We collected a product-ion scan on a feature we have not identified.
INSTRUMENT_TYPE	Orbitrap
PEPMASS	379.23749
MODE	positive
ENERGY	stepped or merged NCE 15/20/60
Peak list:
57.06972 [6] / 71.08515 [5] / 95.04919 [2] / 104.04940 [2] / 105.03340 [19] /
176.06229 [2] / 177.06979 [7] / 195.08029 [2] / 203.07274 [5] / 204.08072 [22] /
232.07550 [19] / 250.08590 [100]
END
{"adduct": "[M+NH4]+", "precursor_ion": "C24H31N2O2+", "formula": "C24H27NO2", "rdbe": "12", "groups": "ester; nitrile; benzene ring", "smiles": "CCCCC(CC)COC(=O)C(C#N)=C(c1ccccc1)c1ccccc1", "name": "Octocrylene"}
